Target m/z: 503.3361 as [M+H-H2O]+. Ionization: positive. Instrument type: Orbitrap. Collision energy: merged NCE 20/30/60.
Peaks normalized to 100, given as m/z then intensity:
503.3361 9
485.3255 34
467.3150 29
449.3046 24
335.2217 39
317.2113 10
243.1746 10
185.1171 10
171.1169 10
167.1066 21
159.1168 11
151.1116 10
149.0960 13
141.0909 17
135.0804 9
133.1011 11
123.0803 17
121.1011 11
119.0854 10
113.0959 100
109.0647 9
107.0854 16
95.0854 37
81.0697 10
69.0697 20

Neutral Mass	520.3400
Diagnostic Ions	69.0697 = prenyl cation
Formula	C30H48O7
Rdbe	7
Class	Lipids and lipid-like molecules > Steroids and steroid derivatives
Np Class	Terpenoids; Triterpenoids
Smiles	CC12C(=O)CC3(C)C(C(C)(O)C(=O)CCC(C)(C)O)C(O)CC3(C)C1CC=C1C2CC(O)C(O)C1(C)C
Name	Cucurbitacin IIb
Main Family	Cucurbitaceae
